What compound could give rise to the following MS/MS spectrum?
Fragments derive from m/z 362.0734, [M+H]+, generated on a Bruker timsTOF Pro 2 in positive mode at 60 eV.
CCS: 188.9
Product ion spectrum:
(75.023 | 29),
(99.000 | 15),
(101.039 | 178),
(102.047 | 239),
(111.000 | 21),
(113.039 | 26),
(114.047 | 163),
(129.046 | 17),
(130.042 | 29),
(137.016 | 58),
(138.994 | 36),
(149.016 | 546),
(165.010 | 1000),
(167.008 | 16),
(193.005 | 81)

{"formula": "C17H16ClN3O2S", "smiles": "C1CN(C(=O)C2=Cc3cc(Cl)ccc3OC2)CCN1c1nccs1"}
